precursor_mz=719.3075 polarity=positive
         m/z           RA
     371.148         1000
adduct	[2M+Na]+
formula	C20H20N4O2
instrument	Bruker timsTOF Pro 2
collision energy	20 eV
ccs	249.1
